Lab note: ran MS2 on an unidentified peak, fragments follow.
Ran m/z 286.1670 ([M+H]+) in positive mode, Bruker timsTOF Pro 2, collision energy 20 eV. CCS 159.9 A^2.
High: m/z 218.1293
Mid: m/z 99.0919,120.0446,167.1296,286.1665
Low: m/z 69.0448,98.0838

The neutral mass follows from [M+H]+ as 286.1670 - 1.0073 = 285.1597 Da.
10 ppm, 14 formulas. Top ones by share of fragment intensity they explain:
C12H20FN5O2 -1.3 ppm, 33%
C15H19N5O +2.7 ppm, 100%
C10H19F4N5 +7.2 ppm, 77%
The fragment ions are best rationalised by C15H19N5O (delta +2.7 ppm, RDBE 9).
Fragments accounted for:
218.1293 C12H16N3O+, loss of C3H4N2
167.1296 C8H15N4+, loss of C7H5NO
120.0446 C7H6NO+, loss of C8H14N4
99.0919 C5H11N2+, loss of C10H9N3O
69.0448 C3H5N2+, loss of C12H15N3O
Fragmentation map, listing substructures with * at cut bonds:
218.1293 *C1CN(C(=O)Cc2cccnc2)CCN1C
167.1296 *N1CCN(C)C(c2ncc[nH]2)C1
120.0446 *C(=O)Cc1cccnc1
99.0919 *C1CN(*)CCN1C
Everything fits CN1CCN(C(=O)Cc2cccnc2)CC1c1ncc[nH]1, a C15H19N5O molecule.
